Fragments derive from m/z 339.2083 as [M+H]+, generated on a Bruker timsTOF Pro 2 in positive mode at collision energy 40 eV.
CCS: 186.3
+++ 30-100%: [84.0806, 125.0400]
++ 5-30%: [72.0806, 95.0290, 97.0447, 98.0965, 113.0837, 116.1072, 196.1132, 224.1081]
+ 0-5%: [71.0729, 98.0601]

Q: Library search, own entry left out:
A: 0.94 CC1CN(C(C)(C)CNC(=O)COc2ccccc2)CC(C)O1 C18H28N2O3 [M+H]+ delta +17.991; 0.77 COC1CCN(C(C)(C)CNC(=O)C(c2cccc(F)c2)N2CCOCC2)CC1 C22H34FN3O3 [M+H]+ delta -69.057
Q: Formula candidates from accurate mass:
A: C18H27FN2O3 (+1.3 ppm), C15H32Cl2N4 (+1.8 ppm), C16H29F3N2S (+2.0 ppm), C21H26N2O2 (+4.7 ppm); 28 CHNOPSFCl formulas within 10 ppm
Q: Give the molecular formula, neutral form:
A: C18H27FN2O3
Q: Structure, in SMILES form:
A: CC1CN(C(C)(C)CNC(=O)COc2ccc(F)cc2)CC(C)O1
